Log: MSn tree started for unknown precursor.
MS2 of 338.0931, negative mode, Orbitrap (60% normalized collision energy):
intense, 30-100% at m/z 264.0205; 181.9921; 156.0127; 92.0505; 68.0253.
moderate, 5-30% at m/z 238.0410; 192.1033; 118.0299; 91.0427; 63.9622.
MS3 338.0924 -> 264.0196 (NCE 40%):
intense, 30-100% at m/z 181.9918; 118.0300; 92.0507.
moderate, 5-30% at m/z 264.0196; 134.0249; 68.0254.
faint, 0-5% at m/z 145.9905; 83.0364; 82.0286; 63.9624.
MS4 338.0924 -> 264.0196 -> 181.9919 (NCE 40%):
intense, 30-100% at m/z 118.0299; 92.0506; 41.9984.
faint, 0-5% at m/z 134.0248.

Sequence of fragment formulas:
C13H16N5O4S- -(C4H10O)-> C9H6N5O3S- -(C2H2N4)-> C7H4NO3S-
How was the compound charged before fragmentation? [M-H]-
Best-fit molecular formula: C13H17N5O4S
Suggested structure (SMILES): CCCCOC(=O)Nc1ccc(S(=O)(=O)Nn2cnnc2)cc1
